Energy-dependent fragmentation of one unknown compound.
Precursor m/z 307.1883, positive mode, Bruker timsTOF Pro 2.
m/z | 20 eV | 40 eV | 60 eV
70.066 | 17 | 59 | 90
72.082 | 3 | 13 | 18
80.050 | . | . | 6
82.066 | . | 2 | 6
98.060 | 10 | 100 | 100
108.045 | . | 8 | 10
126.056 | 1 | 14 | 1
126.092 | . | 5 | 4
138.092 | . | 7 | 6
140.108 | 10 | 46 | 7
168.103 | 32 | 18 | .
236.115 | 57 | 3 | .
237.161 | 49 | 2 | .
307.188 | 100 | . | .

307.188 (C14H23N6O2+) is most intense at low collision energy but is overtaken by 98.060 (C5H8NO+) at high collision energy.
adduct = [M+H]+
fragments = 237.161 C13H21N2O2+, 236.115 C10H14N5O2+, 168.103 C9H14NO2+, 140.108 C8H14NO+, 126.056 C6H8NO2+, 108.045 C6H6NO+, 98.060 C5H8NO+, 72.082 C4H10N+
formula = C14H22N6O2
smiles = CC(C)N1CC(C(=O)N2CCCC2c2nnn[nH]2)CCC1=O
